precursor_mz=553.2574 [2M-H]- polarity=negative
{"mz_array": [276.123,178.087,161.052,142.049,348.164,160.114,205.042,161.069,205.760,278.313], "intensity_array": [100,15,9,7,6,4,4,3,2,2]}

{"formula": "C15H19NO4", "fragments": "276.123 C15H18NO4-, 178.087 C10H12NO2-, 161.069 C6H11NO4-, 160.114 C11H14N-", "smiles": "Cc1ccc(OC(C)C(=O)N2CCC(C(=O)O)C2)cc1", "instrument": "Bruker timsTOF Pro 2", "collision_energy": "stepped 20/40/60 eV", "ccs": "231.7"}
